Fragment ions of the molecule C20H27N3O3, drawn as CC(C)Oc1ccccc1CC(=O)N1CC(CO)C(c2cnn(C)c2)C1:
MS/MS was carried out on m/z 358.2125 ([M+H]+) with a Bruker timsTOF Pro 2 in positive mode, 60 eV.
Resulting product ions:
[77.040,36](C6H5+) [79.055,27](C6H7+) [83.062,14](C4H7N2+) [94.066,9](C6H8N+)
[95.061,19](C5H7N2+) [106.066,5](C7H8N+) [107.050,100](C7H7O+) [121.077,9](C7H9N2+)
[133.077,5](C8H9N2+) [135.093,18](C8H11N2+) [147.092,5](C9H11N2+) [153.103,29](C8H13N2O+)
CCS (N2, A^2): 191.5
